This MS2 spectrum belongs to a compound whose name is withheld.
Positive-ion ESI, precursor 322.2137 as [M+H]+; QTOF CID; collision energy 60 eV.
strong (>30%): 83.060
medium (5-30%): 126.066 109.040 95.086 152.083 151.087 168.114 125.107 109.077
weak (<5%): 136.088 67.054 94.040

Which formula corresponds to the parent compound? C17H27N3O3. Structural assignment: COC(=O)C1CCCCC1(C)NC(=O)c1cc(C(C)C)nn1C.
